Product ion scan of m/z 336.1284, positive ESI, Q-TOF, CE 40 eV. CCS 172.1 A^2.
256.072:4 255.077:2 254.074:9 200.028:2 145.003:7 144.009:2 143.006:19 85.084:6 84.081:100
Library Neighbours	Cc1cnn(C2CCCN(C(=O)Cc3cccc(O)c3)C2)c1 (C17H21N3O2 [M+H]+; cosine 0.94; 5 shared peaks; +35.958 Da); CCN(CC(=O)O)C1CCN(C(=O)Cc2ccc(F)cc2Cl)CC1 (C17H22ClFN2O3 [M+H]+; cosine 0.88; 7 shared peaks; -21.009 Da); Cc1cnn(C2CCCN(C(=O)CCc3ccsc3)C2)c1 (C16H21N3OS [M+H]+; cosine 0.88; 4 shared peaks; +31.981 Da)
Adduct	[M+H]+
Formula	C17H19ClFN3O
Diagnostic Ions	84.081 = tetrahydropyridinium (piperidine type)
Smiles	Cc1cnn(C2CCCN(C(=O)Cc3c(F)cccc3Cl)C2)c1
